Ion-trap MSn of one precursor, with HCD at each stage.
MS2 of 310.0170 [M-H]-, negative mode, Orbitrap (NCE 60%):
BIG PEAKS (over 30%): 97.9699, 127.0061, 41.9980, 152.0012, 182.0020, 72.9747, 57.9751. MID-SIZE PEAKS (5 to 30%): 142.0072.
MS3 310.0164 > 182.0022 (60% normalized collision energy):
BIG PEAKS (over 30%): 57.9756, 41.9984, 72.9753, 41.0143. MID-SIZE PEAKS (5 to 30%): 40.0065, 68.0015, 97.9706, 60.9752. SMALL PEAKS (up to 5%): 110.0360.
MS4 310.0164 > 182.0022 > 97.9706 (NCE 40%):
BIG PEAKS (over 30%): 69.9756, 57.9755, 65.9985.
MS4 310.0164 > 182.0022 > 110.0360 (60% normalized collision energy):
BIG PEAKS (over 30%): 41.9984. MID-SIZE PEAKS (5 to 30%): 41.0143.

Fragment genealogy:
C11H9ClN5O2S- -(C5H5ClN2)-> C6H4N3O2S- -(C2OS)-> C4H4N3O-
1. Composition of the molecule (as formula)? C11H10ClN5O2S
2. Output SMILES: C(=O)(CSc1nc(=O)c(C)n[nH]1)Nc1ccc(Cl)cn1
